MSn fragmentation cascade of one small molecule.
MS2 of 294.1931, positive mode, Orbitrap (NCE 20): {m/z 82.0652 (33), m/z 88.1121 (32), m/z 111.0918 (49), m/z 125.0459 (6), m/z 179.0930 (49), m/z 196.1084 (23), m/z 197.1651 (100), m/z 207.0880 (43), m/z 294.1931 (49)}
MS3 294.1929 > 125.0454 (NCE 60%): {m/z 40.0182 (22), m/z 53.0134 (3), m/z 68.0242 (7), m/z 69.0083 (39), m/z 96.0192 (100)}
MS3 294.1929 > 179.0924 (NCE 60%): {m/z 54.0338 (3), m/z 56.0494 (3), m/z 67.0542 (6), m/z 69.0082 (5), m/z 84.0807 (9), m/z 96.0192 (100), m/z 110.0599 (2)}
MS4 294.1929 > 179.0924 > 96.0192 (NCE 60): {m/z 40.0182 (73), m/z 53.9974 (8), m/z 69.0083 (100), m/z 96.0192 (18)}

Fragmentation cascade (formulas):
C14H24N5O2+ -(C10H19NO)-> C4H5N4O+
C14H24N5O2+ -(C6H13NO)-> C8H11N4O+ -(C5H9N)-> C3H2N3O+
Adduct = [M+H]+
Formula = C14H23N5O2
Smiles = CC(C)C(C)NC(=O)C1CCN(C(=O)c2cn[nH]n2)CC1
